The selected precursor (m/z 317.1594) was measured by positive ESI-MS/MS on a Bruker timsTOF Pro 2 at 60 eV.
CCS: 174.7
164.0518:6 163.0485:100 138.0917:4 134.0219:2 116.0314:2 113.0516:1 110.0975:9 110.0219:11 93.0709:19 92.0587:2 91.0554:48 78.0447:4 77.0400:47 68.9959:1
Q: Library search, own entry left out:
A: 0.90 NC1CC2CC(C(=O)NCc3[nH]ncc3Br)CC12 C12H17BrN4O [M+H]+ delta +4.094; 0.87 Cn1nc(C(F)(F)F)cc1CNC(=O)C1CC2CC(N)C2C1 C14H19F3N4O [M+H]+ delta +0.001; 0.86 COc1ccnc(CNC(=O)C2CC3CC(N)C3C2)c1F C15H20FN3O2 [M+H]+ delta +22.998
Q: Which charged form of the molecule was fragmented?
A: [M+H]+
Q: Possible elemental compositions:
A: C13H24ClF3N2O (-2.5 ppm), C14H19F3N4O (+3.3 ppm), C15H28Cl2F2 (-4.7 ppm); 38 CHNOPSFCl formulas within 10 ppm
Q: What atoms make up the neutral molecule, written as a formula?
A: C14H19F3N4O
Q: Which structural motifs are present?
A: amide; primary amine; pyrazole; trifluoromethyl
Q: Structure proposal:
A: Cn1nc(CNC(=O)C2CC3CC(N)C3C2)cc1C(F)(F)F
